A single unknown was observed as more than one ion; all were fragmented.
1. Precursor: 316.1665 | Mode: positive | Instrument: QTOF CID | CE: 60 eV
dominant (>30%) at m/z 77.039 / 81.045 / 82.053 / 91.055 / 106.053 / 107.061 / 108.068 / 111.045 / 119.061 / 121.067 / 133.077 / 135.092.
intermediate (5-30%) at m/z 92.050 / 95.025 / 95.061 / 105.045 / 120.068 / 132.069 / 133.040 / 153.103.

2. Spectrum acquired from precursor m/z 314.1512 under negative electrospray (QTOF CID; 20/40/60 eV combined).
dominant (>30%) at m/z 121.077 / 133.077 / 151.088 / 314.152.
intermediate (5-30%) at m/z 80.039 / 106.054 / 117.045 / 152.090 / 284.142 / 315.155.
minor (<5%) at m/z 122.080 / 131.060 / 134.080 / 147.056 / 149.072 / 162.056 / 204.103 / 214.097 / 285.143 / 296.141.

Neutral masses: 315.1592 from 316.1665 as [M+H]+, 315.1585 from 314.1512 as [M-H]-.
FORMULA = C17H21N3O3
FRAGMENTS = from the [M-H]- precursor, 284.142 C16H18N3O2-, 151.088 C8H11N2O-, 133.077 C8H9N2-, 121.077 C7H9N2-, 117.045 C7H5N2-
SMILES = O=C(NCc1cccc(CO)c1)C1CCCOC1c1ncc[nH]1
